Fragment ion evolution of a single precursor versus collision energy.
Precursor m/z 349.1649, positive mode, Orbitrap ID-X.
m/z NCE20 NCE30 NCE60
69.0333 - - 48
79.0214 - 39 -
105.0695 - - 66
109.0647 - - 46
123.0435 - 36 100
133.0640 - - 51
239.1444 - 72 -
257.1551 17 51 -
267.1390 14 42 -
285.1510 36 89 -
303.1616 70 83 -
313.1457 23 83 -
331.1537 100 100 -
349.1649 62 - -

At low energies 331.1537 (C19H23O5+) dominates the spectrum; 123.0435 (C7H7O2+) does so at high energies.
Q: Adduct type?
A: [M+H]+
Q: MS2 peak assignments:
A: 331.1537 C19H23O5+; 313.1457 C19H21O4+; 303.1616 C18H23O4+; 285.1510 C18H21O3+; 267.1390 C18H19O2+; 257.1551 C17H21O2+; 239.1444 C17H19O+; 133.0640 C9H9O+
Q: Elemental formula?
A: C19H24O6
Q: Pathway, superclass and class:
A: Terpenoids > Triterpenoids
Q: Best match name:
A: Eurycomalactone
Q: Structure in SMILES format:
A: CC1=CC(=O)C(O)C2(C)C1CC(=O)C1(C)C3C(=O)OC(C3C)C(O)C12
Q: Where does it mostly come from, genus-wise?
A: Eurycoma
